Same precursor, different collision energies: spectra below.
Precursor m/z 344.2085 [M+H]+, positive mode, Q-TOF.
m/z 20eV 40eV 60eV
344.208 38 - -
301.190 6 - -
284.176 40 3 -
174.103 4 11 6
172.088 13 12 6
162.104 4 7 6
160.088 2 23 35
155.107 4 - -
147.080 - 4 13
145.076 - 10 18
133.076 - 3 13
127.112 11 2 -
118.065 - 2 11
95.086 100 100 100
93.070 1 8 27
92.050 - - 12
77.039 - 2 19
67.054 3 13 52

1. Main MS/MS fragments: 127.112 C8H15O+, 118.065 C8H8N+, 95.086 C7H11+, 93.070 C7H9+, 92.050 C6H6N+, 77.039 C6H5+, 67.054 C5H7+
2. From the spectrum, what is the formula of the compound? C18H25N5O2
3. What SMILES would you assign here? COCCC1(C(=O)Nc2ccc(C)c(-n3nnnc3C)c2)CCCC1
